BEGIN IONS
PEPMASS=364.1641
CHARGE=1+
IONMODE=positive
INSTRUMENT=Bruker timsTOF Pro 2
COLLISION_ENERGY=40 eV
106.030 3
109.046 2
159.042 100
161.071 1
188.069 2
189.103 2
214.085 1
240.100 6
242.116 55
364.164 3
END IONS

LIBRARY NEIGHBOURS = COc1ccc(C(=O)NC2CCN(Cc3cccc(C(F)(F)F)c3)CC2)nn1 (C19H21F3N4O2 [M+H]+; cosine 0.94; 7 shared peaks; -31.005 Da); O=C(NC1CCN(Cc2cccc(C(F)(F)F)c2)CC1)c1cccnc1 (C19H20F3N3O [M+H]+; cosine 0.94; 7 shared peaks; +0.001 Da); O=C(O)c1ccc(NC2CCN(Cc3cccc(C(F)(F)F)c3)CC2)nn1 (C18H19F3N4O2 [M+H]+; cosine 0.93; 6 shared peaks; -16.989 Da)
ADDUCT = [M+H]+
FORMULA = C19H20F3N3O
GROUPS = amide, tertiary amine, benzene ring, pyridine, piperidine, trifluoromethyl
SMILES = O=C(NC1CCN(Cc2cccc(C(F)(F)F)c2)CC1)c1ccncc1
